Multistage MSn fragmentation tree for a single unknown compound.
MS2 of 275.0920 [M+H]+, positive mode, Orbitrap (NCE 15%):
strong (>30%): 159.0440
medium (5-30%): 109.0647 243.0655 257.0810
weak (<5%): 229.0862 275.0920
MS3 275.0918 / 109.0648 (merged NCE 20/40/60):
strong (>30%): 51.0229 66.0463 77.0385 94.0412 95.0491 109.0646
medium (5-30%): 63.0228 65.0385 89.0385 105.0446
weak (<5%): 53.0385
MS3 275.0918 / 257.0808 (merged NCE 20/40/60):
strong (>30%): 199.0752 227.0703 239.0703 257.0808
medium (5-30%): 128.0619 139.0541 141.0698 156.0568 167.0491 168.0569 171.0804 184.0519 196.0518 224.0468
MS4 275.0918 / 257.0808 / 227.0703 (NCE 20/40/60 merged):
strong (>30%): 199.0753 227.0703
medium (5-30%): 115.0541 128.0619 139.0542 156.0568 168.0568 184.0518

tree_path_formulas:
C15H15O5+, minus C8H6O4 gives C7H9O+
C15H15O5+, minus H2O gives C15H13O4+, minus CH2O gives C14H11O3+
Formula	C15H14O5
Class	Phenylpropanoids and polyketides / Kavalactones
Name	Methysticin
Smiles	COC1=CC(=O)OC(C=Cc2ccc3c(c2)OCO3)C1
